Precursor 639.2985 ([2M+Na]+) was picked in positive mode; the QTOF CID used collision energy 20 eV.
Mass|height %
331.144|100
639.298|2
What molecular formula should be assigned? C16H21FN2O3.
